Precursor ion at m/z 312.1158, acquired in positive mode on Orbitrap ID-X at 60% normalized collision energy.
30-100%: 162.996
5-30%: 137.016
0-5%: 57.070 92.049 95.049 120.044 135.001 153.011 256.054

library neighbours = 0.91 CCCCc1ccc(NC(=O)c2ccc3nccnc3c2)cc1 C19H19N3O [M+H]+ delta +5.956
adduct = [M+H]+
candidate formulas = C14H15F2N3O3 (+1.2 ppm), C17H17N3OS (-2.3 ppm), C9H16ClF2N7O (+4.0 ppm), C12H20F2NO4P (-4.1 ppm), C8H16F2N7O2P (+4.5 ppm); 22 CHNOPSFCl formulas within 5 ppm
formula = C17H17N3OS
fragments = 162.996 C7H3N2OS+; 137.016 C6H5N2S+; 135.001 C6H3N2S+
rdbe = 11
groups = amide; benzene ring
smiles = CCC(C)c1ccccc1NC(=O)c1ccc2nsnc2c1
name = N-[2-(butan-2-yl)phenyl]-2,1,3-benzothiadiazole-5-carboxamide
